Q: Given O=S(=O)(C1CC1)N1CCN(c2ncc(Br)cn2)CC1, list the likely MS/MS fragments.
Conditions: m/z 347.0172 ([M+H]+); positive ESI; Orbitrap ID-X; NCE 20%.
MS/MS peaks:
347.0169|1000; 198.9734|128; 242.0160|126; 69.0568|97
